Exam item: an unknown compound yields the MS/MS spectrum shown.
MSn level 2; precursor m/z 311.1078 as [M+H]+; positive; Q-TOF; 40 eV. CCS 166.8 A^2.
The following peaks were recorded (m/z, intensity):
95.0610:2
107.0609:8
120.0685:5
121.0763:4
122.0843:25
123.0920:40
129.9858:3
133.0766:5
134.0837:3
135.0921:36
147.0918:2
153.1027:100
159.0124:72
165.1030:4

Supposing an [M+H]+ ion, M works out to 311.1078 - 1.0073 = 310.1005 Da.
53 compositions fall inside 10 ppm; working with C14H16ClFN4O (+2.8 ppm; RDBE 8).
Going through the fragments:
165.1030 C9H13N2O+, loss of C5H4ClFN2
159.0124 C6H5ClFN2+, loss of C8H12N2O
153.1027 C8H13N2O+, loss of C6H4ClFN2
135.0921 C8H11N2+, loss of C6H6ClFN2O
123.0920 C7H11N2+, loss of C7H6ClFN2O
122.0843 C7H10N2+, loss of C7H7ClFN2O
121.0763 C7H9N2+, loss of C7H8ClFN2O
120.0685 C7H8N2+, loss of C7H9ClFN2O
107.0609 C6H7N2+, loss of C8H10ClFN2O
Substructure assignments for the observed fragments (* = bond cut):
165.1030 *CC1CCOC1c1nccn1C
159.0124 *CNc1ncc(Cl)cc1F
153.1027 *C1CCOC1c1nccn1C
What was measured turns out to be Cn1ccnc1C1OCCC1CNc1ncc(Cl)cc1F, i.e. C14H16ClFN4O.
